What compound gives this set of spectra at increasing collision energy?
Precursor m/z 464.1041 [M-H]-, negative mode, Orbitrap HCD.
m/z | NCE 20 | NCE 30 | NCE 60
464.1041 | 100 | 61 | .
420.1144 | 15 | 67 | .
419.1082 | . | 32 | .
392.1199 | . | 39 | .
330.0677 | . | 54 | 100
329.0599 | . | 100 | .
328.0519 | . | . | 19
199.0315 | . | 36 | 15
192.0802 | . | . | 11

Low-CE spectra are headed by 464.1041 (C29H19ClNO3-); high-CE spectra are headed by 330.0677 (C21H13ClNO-).
FRAGMENTS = 420.1144 C28H19ClNO-, 419.1082 C28H18ClNO-, 392.1199 C27H19ClN-, 330.0677 C21H13ClNO-, 328.0519 C21H11ClNO-
FORMULA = C29H20ClNO3
SMILES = O=C(O)c1cccc(CN2C(=O)C(=C(c3ccccc3)c3ccc(Cl)cc3)c3ccccc32)c1
